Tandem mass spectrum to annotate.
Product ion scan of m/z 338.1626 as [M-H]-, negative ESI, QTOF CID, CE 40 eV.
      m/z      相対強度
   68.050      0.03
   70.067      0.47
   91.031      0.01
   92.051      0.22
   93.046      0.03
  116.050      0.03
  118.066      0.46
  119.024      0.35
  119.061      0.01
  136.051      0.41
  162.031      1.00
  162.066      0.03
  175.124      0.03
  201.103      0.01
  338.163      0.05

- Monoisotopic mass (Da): 339.1695
- MS2 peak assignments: 162.031 C7H4N3O2-, 136.051 C6H6N3O-, 119.024 C6H3N2O-, 118.066 C8H8N-, 116.050 C8H6N-, 92.051 C6H6N-, 70.067 C4H8N-
- What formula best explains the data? C18H21N5O2
- Molecular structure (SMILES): NC(=O)c1ccc(NC(=O)N2CCCN(c3ccccc3)CC2)cn1
- Which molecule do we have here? N-(6-carbamoylpyridin-3-yl)-4-phenyl-1,4-diazepane-1-carboxamide
